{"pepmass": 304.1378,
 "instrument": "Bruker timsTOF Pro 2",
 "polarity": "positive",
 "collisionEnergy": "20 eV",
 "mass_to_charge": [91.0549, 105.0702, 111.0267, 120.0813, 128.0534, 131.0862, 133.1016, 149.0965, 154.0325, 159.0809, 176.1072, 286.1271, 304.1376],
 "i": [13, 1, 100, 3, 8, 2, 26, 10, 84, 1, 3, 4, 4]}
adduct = [M+H]+
neutral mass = 303.1293
formula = C17H21NO2S
rdbe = 8
smiles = C(Cc1cccs1)NC(=O)C(C)(O)C(C)c1ccccc1
